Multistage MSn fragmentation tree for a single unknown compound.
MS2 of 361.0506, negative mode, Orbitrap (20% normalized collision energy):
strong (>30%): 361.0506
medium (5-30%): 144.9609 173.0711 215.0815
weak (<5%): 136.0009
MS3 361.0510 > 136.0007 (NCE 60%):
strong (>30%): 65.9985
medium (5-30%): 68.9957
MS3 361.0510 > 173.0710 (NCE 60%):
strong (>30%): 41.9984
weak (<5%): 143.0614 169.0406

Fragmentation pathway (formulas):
C18H15Cl2N2O2- -(C8H6Cl2O)-> C10H9N2O-
adduct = [M-H]-
formula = C18H16Cl2N2O2
smiles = c1c(NC(=O)c2ccc(Cl)cc2Cl)ccc2c1N(C(C)=O)CCC2
